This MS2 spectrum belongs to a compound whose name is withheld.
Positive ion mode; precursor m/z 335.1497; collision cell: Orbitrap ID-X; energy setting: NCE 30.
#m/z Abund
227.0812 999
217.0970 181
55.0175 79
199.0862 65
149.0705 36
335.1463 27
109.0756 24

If [M+H]+ is correct, the neutral compound is 335.1497 - 1.0073 = 334.1424 Da.
Candidate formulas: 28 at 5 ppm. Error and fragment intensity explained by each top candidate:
C9H16F2N10O2 -0.5 ppm, 100%
C19H18N4O2 -1.7 ppm, 100%
C10H20FN8O2P -2.0 ppm, 100%
C11H20ClFN8O -2.5 ppm, 100%
C12H18N10S -3.7 ppm, 87%
Tied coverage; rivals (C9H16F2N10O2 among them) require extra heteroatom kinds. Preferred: C19H18N4O2, -1.7 ppm, RDBE 13.
Explaining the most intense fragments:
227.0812 C13H11N2O2+, loss of C6H8N2
199.0862 C12H11N2O+, loss of C7H8N2O
149.0705 C8H9N2O+, loss of C11H10N2O
55.0175 C3H3O+, loss of C16H16N4O
Record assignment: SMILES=Cc1ccc(-c2cc(=O)n(CC(=O)NCc3ccncc3)cn2)cc1; formula=C19H18N4O2
